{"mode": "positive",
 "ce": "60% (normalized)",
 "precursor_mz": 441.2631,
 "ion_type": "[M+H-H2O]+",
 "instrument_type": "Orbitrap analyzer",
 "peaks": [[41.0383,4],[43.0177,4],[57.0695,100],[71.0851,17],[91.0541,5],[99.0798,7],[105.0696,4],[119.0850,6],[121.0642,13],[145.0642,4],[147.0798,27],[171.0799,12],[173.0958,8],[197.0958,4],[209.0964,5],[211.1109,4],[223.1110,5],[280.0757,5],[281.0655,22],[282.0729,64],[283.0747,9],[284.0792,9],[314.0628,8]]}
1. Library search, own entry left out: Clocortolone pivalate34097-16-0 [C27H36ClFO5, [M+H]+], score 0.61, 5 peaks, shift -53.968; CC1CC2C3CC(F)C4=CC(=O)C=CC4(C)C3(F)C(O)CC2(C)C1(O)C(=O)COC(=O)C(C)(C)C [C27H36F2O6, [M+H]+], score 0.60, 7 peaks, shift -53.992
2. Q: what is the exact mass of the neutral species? 458.2668
3. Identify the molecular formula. C27H38O6
4. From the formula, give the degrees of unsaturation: 9
5. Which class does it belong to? Steroids and steroid derivatives / Pregnane steroids
6. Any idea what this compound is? prednisolone tebutate
7. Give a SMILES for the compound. CC(C)(C)CC(=O)OCC(=O)C1(O)CCC2C3CCC4=CC(=O)C=CC4(C)C3C(O)CC21C
